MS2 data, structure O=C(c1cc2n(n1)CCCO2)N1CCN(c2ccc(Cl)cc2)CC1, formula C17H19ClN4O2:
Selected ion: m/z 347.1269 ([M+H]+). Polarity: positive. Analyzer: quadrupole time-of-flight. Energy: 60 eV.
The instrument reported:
WEAK: 111.0193 123.0193 123.0559
MEDIUM: 68.0136 93.0451 95.0244
STRONG: 151.0506
CCS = 185.6
